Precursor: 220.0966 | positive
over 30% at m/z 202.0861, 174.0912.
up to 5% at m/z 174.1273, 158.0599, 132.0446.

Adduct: [M+H]+
Give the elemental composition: C12H13NO3
Identify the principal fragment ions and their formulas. 202.0861 C12H12NO2+, 174.0912 C11H12NO+, 158.0599 C10H8NO+
Structure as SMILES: O=C(O)CCC1Cc2ccccc2NC1=O
MS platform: Orbitrap ID-X
CE: 20% (normalized)
